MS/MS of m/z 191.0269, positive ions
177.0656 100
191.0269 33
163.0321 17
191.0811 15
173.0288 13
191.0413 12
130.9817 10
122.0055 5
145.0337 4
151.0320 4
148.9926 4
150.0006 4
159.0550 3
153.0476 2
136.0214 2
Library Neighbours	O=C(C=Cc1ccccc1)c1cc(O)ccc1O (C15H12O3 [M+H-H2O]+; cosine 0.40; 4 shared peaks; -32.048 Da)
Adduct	[M+H-H2O]+
Candidate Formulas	C7H10FO4P (+0.6 ppm), C9H8N2O2S (-2.2 ppm), C6H6F2N2O4 (+3.0 ppm), C7H2F2N6 (-3.4 ppm), C9H5F5 (-4.6 ppm); 6 CHNOPSFCl formulas within 5 ppm
Formula	C9H8N2O2S
Rdbe	7
Instrument	Orbitrap ID-X
Collision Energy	NCE 20
